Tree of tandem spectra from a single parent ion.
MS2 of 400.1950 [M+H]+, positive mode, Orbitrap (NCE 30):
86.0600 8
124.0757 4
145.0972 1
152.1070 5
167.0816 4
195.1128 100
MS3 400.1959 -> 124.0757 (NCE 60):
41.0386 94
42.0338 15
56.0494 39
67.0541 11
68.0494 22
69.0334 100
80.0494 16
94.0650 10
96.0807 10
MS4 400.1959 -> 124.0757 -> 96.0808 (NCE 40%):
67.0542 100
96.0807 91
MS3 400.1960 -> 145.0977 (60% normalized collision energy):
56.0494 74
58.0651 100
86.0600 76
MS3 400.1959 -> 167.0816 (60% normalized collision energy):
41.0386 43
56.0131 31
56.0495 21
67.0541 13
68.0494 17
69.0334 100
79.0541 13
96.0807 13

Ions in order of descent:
C18H25F3N5O2+ -(C11H15F3N4O)-> C7H10NO+ -(CO)-> C6H10N+
C18H25F3N5O2+ -(C10H14F3N3)-> C8H11N2O2+
formula	C18H24F3N5O2
smiles	N1(C2CCN(C(=O)Nc3cn(CC(F)(F)F)nc3C3CC3)CC2)CCCC1=O
